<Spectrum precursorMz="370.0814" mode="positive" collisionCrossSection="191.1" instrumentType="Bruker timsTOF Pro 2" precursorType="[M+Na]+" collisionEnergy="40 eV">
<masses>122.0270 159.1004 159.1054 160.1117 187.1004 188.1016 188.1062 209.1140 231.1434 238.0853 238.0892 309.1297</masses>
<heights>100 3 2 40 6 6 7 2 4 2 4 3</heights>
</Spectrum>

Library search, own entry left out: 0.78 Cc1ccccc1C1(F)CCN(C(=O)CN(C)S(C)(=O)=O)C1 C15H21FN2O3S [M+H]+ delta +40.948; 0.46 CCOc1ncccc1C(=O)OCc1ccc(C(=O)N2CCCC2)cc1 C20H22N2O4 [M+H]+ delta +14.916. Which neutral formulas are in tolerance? C16H20ClF2NOS (-0.1 ppm), C16H14FN3O5 (+1.2 ppm), C16H17ClF3NO2 (+6.3 ppm), C10H19ClFN3O7 (+7.6 ppm), C14H22NO5PS (-9.9 ppm); 91 CHNOPSFCl formulas within 10 ppm. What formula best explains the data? C16H14FN3O5. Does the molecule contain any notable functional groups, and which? amide, methoxy, nitro, carbamate, benzene ring, aryl fluoride. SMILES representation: COC(=O)Nc1cc(NC(=O)Cc2ccc([N+](=O)[O-])cc2)ccc1F.
